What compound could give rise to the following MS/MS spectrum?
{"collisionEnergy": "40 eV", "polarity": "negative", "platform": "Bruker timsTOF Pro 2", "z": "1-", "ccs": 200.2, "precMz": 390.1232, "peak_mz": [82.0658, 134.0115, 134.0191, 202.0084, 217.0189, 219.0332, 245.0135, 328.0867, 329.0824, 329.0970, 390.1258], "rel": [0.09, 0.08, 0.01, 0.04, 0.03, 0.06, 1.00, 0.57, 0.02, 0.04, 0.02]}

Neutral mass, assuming [M-H]-: 390.1232 + 1.0073 = 391.1305 Da.
Mass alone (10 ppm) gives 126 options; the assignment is C19H22ClN3O4, error +1.5 ppm, RDBE 10.
Fragment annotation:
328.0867 C17H15ClN3O2-, loss of C2H6O2
245.0135 C12H6ClN2O2-, loss of C7H15NO2
219.0332 C11H8ClN2O-, loss of C8H13NO3
202.0084 C11H5ClNO-, loss of C8H16N2O3
82.0658 C5H8N-, loss of C14H13ClN2O4
Fragment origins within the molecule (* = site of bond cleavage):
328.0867 *C1CCCN(C(=O)Nc2ccnc(Oc3ccccc3Cl)c2)C1
245.0135 *C(=O)Nc1ccnc(Oc2ccccc2Cl)c1
219.0332 *Nc1ccnc(Oc2ccccc2Cl)c1
202.0084 *c1ccnc(Oc2ccccc2Cl)c1
Answer: C19H22ClN3O4, O=C(Nc1ccnc(Oc2ccccc2Cl)c1)N1CCCC(OCCO)C1
